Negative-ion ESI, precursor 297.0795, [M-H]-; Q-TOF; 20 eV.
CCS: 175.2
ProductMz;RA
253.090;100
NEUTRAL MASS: 298.0866
FORMULA: C15H11FN4O2
SMILES: Cn1nncc1C=Cc1cc(C(=O)O)c2ccc(F)cc2n1
NAME: 7-fluoro-2-[2-(1-methyl-1H-1,2,3-triazol-5-yl)ethenyl]quinoline-4-carboxylic acid
